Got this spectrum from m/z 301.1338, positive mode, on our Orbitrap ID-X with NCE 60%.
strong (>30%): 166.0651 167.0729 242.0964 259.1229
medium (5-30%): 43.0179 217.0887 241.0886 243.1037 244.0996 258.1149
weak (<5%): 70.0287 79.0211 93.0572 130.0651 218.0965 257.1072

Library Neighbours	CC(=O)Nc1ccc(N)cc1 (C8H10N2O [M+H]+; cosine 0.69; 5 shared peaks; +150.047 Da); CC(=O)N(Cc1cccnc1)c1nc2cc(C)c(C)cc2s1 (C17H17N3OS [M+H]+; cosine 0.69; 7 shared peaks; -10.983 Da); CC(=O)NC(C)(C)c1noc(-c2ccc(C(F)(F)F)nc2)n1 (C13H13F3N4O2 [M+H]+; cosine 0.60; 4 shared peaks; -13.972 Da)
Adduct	[M+H]+
Neutral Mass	300.1263
Candidate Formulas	C20H16N2O (+0.9 ppm), C13H26Cl2O3 (+2.1 ppm), C17H17FN2O2 (-2.9 ppm); 19 CHNOPSFCl formulas within 5 ppm
Formula	C20H16N2O
Class	Carbazoles
Smiles	c1cc(-c2ccccc2NC(C)=O)c2[nH]c3ccccc3c2c1
Name	GeA-69
